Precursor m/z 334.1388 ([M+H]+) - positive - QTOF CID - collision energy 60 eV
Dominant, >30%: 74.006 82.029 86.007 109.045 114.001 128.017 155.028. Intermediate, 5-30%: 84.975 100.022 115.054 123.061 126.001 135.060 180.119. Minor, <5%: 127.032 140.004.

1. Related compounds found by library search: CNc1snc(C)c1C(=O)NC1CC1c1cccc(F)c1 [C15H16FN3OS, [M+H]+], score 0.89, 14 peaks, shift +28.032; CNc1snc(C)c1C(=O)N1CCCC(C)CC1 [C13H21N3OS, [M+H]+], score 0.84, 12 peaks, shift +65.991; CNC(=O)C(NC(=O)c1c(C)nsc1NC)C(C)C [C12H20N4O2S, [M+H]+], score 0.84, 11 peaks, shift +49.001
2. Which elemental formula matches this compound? C17H20FN3OS
3. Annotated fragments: 180.119 C11H15FN+; 155.028 C6H7N2OS+; 135.060 C9H8F+; 128.017 C5H6NOS+; 126.001 C5H4NOS+; 115.054 C9H7+; 109.045 C7H6F+; 82.029 C4H4NO+
4. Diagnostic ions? 109.045 = fluorobenzyl
5. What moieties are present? amide, benzene ring, pyrrolidine, aryl fluoride
6. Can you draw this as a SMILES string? CNc1snc(C)c1C(=O)N1CCC(Cc2ccc(F)cc2)C1
